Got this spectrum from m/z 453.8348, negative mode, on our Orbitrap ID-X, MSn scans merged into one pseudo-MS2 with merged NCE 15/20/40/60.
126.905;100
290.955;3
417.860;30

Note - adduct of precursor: [M+Cl]-
Anyone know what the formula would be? C12H7I2N
Formula, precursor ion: C12H7ClI2N-
Class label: Organoheterocyclic compounds / Indoles and derivatives
Structure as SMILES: Ic1ccc2[nH]c3ccc(I)cc3c2c1
Name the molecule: 3,6-Diiodo-9H-carbazole
